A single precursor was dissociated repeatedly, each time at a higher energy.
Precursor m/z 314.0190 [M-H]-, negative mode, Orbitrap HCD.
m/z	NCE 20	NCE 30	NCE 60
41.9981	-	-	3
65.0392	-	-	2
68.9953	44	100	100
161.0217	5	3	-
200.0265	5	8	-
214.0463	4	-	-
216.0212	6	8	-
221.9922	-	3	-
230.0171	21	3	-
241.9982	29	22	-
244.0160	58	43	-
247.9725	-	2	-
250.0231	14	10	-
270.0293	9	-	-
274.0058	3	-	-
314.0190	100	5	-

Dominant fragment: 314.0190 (C14H8ClF3NO2-) at low energy, 68.9953 (CF3-) at high energy.
{"fragments": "250.0231 C13H7ClF2N-; 244.0160 C13H7ClNO2-; 241.9982 C11H4ClF3N-; 230.0171 C13H6ClFN-; 68.9953 CF3-", "formula": "C14H9ClF3NO2", "class": "Organoheterocyclic compounds > Benzoxazines", "np_class": "Alkaloids; Tryptophan alkaloids", "name": "efavirenz", "smiles": "O=C1Nc2ccc(Cl)cc2C(C#CC2CC2)(C(F)(F)F)O1"}
